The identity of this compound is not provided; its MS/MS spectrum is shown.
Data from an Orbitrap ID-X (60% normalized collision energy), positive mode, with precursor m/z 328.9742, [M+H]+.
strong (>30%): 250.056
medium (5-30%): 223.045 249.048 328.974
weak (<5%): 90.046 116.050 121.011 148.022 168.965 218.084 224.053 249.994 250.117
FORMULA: C15H9BrN2S
CLASS: Azoles
GROUPS: benzene ring, imidazole, thiazole, aryl bromide
SMILES: Brc1ccc(-c2cn3c(n2)sc2ccccc23)cc1
